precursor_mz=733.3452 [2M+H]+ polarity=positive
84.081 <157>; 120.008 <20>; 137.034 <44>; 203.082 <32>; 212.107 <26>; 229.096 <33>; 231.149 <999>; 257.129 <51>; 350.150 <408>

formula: C20H22N4O3
fragments: 350.150 C20H20N3O3+, 257.129 C15H17N2O2+, 231.149 C14H19N2O+, 137.034 C6H5N2O2+, 84.081 C5H10N+
smiles: COc1ccc2[nH]cc(C3CCN(C(=O)c4cc(C(N)=O)c[nH]4)CC3)c2c1
instrument: Bruker timsTOF Pro 2
collision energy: 60 eV
ccs: 258.4
